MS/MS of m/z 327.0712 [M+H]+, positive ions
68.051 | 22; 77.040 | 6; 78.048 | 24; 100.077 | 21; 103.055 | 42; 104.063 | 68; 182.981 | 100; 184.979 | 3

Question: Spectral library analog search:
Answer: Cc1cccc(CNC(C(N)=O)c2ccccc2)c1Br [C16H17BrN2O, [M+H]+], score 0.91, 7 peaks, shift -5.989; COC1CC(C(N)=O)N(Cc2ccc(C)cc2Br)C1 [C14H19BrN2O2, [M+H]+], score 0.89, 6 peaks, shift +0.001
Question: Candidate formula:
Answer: C14H19BrN2O2
Question: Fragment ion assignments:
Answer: 182.981 C8H8Br+, 104.063 C8H8+, 103.055 C8H7+, 100.077 C5H10NO+, 77.040 C6H5+, 68.051 C4H6N+
Question: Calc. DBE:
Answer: 6
Question: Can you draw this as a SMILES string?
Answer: COC1CNC(C(=O)NCc2ccc(Br)cc2C)C1
Question: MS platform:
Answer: Bruker timsTOF Pro 2
Question: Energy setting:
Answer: 60 eV
Question: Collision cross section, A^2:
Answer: 173.8
